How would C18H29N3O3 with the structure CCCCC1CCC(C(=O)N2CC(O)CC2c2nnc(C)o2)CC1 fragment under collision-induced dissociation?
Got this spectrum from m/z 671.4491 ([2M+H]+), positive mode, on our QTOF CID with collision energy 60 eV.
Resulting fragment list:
mz | Rel. Int.
68.051 | 37
83.084 | 20
97.101 | 24
170.091 | 100
CCS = 265.6
